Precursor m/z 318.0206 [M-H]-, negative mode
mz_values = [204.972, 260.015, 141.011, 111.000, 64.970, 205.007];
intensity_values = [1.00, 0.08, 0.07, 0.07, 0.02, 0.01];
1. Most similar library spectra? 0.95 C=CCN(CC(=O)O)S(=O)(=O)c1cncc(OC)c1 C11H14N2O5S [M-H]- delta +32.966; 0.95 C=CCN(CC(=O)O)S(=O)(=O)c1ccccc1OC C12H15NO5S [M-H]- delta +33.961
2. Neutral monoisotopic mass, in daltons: 319.0281
3. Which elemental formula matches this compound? C12H14ClNO5S
4. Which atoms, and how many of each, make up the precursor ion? C12H13ClNO5S-
5. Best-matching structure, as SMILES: C=CCN(CC(=O)O)S(=O)(=O)c1ccc(OC)c(Cl)c1
6. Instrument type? Orbitrap ID-X
7. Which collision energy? NCE 30
